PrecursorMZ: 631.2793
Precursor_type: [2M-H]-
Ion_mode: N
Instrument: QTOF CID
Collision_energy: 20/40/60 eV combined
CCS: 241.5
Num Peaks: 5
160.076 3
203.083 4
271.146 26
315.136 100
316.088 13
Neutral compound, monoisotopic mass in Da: 316.1423. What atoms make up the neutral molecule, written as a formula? C17H20N2O4. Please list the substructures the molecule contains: carboxylic acid, amide, lactam, benzene ring, pyrrolidine. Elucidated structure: CC1(C(=O)O)CCN(C(=O)c2cccc(N3CCCC3=O)c2)C1.
